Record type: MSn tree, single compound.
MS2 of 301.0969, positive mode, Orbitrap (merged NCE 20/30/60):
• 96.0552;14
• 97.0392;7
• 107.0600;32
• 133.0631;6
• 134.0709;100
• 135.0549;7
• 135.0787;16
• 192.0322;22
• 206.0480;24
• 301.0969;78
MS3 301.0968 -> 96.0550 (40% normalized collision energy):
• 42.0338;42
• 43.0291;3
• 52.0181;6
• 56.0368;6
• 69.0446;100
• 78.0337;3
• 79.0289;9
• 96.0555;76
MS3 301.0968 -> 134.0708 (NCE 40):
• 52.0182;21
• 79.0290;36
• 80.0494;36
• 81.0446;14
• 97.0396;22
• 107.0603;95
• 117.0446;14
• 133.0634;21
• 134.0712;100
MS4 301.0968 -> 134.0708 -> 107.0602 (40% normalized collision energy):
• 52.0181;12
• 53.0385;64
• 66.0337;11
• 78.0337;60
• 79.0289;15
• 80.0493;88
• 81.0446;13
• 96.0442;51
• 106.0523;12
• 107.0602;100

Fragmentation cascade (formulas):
C14H14ClN6+ -(C10H8ClN3)-> C4H6N3+
C14H14ClN6+ -(C7H6ClN3)-> C7H8N3+ -(CHN)-> C6H7N2+
Precursor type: [M+H]+. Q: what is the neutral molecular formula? C14H13ClN6. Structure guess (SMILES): CN(c1ncc(C#N)cc1Cl)C1CN(c2cnccn2)C1.
